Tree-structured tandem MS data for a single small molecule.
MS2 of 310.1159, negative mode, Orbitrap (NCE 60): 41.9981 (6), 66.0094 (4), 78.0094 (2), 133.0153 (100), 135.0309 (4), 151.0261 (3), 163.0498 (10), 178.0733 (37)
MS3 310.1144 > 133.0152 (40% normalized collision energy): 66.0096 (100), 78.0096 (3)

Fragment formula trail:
C12H16N5O5- -(C7H15NO4)-> C5HN4O-
{"adduct": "[M-H]-", "formula": "C12H17N5O5", "class": "Nucleosides, nucleotides, and analogues > Purine nucleosides", "smiles": "CN(C)c1nc(=O)c2ncn(C3OC(CO)C(O)C3O)c2[nH]1", "name": "N,N-Dimethylguanosine", "reported_from": "Lactobacillus acidophilus"}
